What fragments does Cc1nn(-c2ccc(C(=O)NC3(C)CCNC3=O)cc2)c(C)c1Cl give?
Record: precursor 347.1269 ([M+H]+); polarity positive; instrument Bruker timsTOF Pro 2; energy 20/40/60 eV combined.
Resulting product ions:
LARGE, over 30% | 233.0483 [C12H10ClN2O+]
MEDIUM, 5 to 30% | 164.0267,205.0515,169.0759 [C11H9N2+],170.0830 [C11H10N2+],128.0500 [C9H6N+],347.1269 [C17H20ClN4O2+],129.0569 [C9H7N+]
SMALL, up to 5% | 98.0602 [C5H8NO+],142.0723 [C6H10N2O2+],155.0606 [C10H7N2+],102.0462,101.0389
CCS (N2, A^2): 190.7
